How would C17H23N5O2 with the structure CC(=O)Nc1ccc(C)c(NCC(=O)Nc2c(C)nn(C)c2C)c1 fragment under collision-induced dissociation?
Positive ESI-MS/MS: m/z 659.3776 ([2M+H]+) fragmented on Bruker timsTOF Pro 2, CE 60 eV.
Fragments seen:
strong (>30%): 126.1022 [C6H12N3+] 177.1025 [C10H13N2O+]
medium (5-30%): 109.0749 [C6H9N2+] 135.0911 [C8H11N2+] 136.0747 [C8H10NO+] 288.1804 [C15H22N5O+]
weak (<5%): 109.0728
